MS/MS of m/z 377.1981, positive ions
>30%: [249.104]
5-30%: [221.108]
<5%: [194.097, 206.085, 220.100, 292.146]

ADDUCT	[M+H]+
CANDIDATE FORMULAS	C11H27ClF2N8O2 (-1.4 ppm), C13H26FN8O2P (+2.1 ppm), C22H24N4O2 (+2.4 ppm), C12H25FN10OS (-2.5 ppm); 69 CHNOPSFCl formulas within 10 ppm
FORMULA	C22H24N4O2
PRECURSOR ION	C22H25N4O2+
FRAGMENTS	249.104 C16H13N2O+; 221.108 C15H13N2+; 206.085 C14H10N2+
SMILES	Cc1ccc(C)c(-n2cnc3cc(C(=O)N4CCNC(=O)CC4C)ccc32)c1
INSTRUMENT	Bruker timsTOF Pro 2
COLLISION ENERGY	40 eV
CCS	198.8
